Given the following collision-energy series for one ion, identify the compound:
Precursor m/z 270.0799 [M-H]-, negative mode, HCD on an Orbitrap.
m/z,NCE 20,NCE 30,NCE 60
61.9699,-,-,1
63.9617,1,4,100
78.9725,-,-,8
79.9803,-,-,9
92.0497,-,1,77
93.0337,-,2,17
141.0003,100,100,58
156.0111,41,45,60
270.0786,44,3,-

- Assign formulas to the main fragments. 141.0003 C6H5O2S-
- Determine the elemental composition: C12H17NO4S
- Candidate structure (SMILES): O=S(=O)(NC(CC(C)C)C(=O)O)c1ccccc1
